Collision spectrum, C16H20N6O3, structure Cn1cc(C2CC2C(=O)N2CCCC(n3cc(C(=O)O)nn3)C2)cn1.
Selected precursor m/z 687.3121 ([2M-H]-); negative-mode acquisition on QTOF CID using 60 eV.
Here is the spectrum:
**Dominant** 188.0829; 271.1565; 299.1637
**Intermediate** 123.0922; 147.0556; 178.0976; 229.1220; 230.1298
Collision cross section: 254.8
